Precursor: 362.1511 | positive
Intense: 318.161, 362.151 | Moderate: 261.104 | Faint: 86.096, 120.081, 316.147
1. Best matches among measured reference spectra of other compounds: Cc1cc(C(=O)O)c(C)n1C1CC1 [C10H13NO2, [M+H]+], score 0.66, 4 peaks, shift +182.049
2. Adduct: [M+H]+
3. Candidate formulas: C18H20FN3O4 (+0.1 ppm), C20H24ClNO3 (-1.8 ppm), C15H24ClF4NO2 (+1.8 ppm), C10H24FN5O6S (+1.9 ppm), C14H29Cl2NO5 (+4.3 ppm); 43 CHNOPSFCl formulas within 5 ppm
4. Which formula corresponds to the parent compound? C18H20FN3O4
5. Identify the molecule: Levofloxacin
6. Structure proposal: C1CN(C)CCN1c1c(F)cc2c(=O)c(C(=O)O)cn3c2c1OCC3C
7. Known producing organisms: Streptomyces hygroscopicus
8. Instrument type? Orbitrap ID-X
9. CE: NCE 20
